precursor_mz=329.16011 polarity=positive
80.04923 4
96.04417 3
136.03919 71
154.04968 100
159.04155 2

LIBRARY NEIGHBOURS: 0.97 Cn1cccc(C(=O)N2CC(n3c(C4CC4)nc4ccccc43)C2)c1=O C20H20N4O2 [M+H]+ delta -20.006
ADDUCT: [M+H]+
FORMULA: C17H20N4O3
SMILES: Cn1cccc(C(=O)N2CCC(COc3ncccn3)CC2)c1=O
INSTRUMENT: Orbitrap ID-X
COLLISION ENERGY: NCE 60
